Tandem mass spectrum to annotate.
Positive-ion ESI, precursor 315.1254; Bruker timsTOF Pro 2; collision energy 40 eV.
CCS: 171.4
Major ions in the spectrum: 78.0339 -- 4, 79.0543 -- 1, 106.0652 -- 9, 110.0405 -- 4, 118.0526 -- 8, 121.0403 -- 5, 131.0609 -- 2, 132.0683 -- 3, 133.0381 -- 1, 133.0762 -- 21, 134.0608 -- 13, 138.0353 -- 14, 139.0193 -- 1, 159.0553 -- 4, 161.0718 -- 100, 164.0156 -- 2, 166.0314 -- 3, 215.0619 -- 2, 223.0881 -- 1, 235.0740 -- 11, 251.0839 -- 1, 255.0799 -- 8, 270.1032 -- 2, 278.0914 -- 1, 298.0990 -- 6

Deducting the [M+H]+ adduct from the precursor gives 315.1254 - 1.0073 = 314.1181 Da.
Note: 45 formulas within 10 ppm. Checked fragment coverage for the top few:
C16H15FN4O2 +0.7 ppm, 99%
C9H15FN10S -1.5 ppm, 99%
C13H16F2N4O3 -2.9 ppm, 99%
Coverage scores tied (C16H15FN4O2, C9H15FN10S); formula set to C16H15FN4O2 (+0.7 ppm, RDBE 11).
Fragment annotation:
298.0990 C16H13FN3O2+, loss of ammonia (H3N)
159.0553 C9H7N2O+, loss of C7H9FN2O
138.0353 C7H5FNO+, loss of C9H11N3O
133.0762 C8H9N2+, loss of C8H7FN2O2
118.0526 C7H6N2+, loss of C9H10FN2O2
110.0405 C6H5FN+, loss of C10H11N3O2
78.0339 C5H4N+, loss of C11H12FN3O2
Portions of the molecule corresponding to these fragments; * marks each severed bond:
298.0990 *C(=O)c1ccc(F)c(NC(=O)c2ccc(NC3CC3)nc2)c1
159.0553 *C(=O)c1ccc(NC2CC2)nc1
138.0353 *c1cc(C(N)=O)ccc1F
133.0762 *c1ccc(NC2CC2)nc1
Taken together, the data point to N-(5-carbamoyl-2-fluorophenyl)-6-(cyclopropylamino)pyridine-3-carboxamide (C16H15FN4O2; NC(=O)c1ccc(F)c(NC(=O)c2ccc(NC3CC3)nc2)c1).
